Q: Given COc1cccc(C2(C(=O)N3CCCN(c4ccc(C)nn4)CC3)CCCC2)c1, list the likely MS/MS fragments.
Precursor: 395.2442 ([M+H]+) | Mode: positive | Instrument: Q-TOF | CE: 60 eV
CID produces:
<mz>91.055 121.066 134.073 136.088 150.104 175.113 193.145</mz>
<relInt>10 100 2 6 10 10 5</relInt>
<annotation>"C7H7+" "C8H9O+" "C7H8N3+" "C7H10N3+" "C8H12N3+" "C12H15O+" "C10H17N4+"</annotation>
